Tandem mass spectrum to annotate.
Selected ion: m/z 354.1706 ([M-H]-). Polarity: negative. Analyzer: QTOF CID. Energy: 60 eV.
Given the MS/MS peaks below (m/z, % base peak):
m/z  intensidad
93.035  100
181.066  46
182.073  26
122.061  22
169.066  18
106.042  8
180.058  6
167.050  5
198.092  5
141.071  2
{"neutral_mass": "355.1784", "precursor_ion": "C21H24NO4-", "fragments": "182.073 C13H10O-; 181.066 C13H9O-; 180.058 C13H8O-; 169.066 C12H9O-; 167.050 C12H7O-; 122.061 C7H8NO-; 106.042 C7H6O-; 93.035 C6H5O-", "formula": "C21H25NO4", "rdbe": "10", "groups": "carboxylic acid, secondary amine, benzene ring", "smiles": "O=C(O)C(CNCc1cccc(Oc2ccccc2)c1)C1CCOCC1"}
